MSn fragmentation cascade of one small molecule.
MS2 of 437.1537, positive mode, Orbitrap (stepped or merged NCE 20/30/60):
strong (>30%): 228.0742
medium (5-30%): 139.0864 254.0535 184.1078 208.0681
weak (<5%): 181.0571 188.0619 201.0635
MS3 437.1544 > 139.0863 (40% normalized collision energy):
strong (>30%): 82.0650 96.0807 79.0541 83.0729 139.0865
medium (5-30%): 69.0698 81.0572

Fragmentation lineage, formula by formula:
C19H20F3N6O3+ -(C12H9F3N4O2)-> C7H11N2O+
Q: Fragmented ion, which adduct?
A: [M+H]+
Q: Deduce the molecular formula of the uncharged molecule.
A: C19H19F3N6O3
Q: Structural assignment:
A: C1CC(CNC(=O)Nc2ccn(-c3cccc(C(F)(F)F)c3)n2)C2(C1)NC(=O)NC2=O
